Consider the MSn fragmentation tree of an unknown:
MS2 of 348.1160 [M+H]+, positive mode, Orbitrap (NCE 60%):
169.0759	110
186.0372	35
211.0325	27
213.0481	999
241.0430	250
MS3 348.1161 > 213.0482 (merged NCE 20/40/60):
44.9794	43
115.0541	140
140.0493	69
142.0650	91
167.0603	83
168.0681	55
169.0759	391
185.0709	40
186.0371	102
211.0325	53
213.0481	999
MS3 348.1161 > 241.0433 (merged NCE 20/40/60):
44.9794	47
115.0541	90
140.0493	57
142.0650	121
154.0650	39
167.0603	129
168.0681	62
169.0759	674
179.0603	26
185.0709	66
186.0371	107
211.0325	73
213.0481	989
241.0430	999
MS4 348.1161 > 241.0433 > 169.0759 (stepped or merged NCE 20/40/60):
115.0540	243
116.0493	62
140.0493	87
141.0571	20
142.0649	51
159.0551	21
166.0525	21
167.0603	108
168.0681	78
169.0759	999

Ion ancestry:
C20H18N3OS+ -(C8H9NO)-> C12H9N2S+
C20H18N3OS+ -(C7H9N)-> C13H9N2OS+
Formula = C20H17N3OS
Name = 3-amino-8-methyl-N-(phenylmethyl)thieno[2,3-b]quinoline-2-carboxamide
Smiles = c1(C(=O)NCc2ccccc2)sc2nc3c(C)cccc3cc2c1N
